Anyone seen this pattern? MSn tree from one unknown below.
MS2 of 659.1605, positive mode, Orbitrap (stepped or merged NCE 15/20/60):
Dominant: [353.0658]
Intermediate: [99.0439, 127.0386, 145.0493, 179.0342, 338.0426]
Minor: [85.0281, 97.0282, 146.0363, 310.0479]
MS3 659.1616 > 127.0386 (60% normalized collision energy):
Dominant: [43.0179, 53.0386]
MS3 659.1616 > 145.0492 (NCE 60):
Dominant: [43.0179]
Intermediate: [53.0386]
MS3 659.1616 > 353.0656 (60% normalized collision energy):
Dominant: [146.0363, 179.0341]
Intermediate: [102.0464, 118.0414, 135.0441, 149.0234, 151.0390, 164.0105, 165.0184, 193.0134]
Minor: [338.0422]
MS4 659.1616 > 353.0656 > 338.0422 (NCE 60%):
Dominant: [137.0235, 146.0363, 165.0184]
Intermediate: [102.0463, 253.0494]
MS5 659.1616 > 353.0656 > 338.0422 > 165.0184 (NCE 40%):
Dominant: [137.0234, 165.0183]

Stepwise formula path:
C31H31O16+ -(C25H24O13)-> C6H7O3+
C31H31O16+ -(C25H22O12)-> C6H9O4+
C31H31O16+ -(C12H18O9)-> C19H13O7+ -(CH3)-> C18H10O7+ -(C10H5O3)-> C8H5O4+
Question: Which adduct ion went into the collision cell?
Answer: [M+H]+
Question: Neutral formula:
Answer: C31H30O16
Question: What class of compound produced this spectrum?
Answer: Phenylpropanoids and polyketides > Coumarins and derivatives > Coumarin glycosides
Question: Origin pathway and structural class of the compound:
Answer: Shikimates and Phenylpropanoids; Coumarins
Question: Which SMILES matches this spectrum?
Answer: COc1cc2cc(Oc3ccc4ccc(=O)oc4c3)c(=O)oc2cc1OC1OC(COC(=O)CC(C)(O)CC(=O)O)C(O)C(O)C1O
Question: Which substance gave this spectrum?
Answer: HY-N8128
Question: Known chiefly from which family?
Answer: Thymelaeaceae
